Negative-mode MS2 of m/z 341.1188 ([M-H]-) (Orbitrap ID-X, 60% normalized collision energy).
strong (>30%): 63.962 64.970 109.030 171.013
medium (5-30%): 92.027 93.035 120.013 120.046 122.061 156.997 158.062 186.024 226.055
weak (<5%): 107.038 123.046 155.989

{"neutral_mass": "342.1249", "formula": "C15H22N2O5S", "rdbe": "6", "groups": "carboxylic acid, methoxy, tertiary amine, sulfonamide, benzene ring", "smiles": "C(=O)(O)c1ccc(OC)cc1S(=O)(=O)NCC1CC(N(C)C)C1"}
